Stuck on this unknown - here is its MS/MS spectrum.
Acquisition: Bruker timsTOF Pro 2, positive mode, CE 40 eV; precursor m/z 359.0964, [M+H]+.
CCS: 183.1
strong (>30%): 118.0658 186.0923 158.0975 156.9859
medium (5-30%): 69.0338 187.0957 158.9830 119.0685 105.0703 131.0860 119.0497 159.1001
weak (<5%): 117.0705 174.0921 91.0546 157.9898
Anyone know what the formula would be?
C19H16ClFN2O2
Structure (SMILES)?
Cc1ccc(-c2nc(CCNC(=O)c3cccc(Cl)c3F)co2)cc1
